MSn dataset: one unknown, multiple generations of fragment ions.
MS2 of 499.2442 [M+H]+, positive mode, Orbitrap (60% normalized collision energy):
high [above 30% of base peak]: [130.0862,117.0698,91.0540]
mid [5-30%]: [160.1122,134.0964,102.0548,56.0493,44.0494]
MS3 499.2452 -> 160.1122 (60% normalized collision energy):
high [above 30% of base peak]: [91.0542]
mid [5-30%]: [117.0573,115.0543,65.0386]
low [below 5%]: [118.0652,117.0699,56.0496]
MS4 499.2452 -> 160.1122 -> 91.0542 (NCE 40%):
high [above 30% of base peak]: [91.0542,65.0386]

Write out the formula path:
C27H35N2O7+ -(C16H21NO7)-> C11H14N+ -(C4H7N)-> C7H7+
Formula	C27H34N2O7
Class	Organic acids and derivatives > Carboxylic acids and derivatives > Amino acids, peptides, and analogues
Smiles	CCOC(=O)C(CCc1ccccc1)NC(C)C(=O)N1Cc2cc(OC)c(OC)cc2CC1C(=O)O
Name	Moexipril
